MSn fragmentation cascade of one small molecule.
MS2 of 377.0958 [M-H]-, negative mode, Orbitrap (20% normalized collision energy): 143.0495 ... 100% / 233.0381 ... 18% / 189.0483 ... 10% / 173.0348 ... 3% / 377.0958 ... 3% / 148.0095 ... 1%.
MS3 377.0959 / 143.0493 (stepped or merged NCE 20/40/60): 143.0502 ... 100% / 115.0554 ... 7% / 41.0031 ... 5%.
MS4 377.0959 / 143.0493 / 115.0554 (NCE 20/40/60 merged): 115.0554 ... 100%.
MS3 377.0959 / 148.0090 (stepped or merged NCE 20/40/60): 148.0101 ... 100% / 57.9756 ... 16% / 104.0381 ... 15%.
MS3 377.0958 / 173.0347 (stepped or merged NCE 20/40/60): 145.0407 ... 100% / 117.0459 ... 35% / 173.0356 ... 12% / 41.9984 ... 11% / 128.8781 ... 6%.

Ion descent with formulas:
C21H17N2O3S-, minus C14H13O3 gives C7H4N2S-
C21H17N2O3S-, minus C12H12OS gives C9H5N2O2-
Question: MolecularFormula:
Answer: C21H18N2O3S
Question: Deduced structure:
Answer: O=C(O)Cn1c(SCCOc2cccc3ccccc23)nc2ccccc21
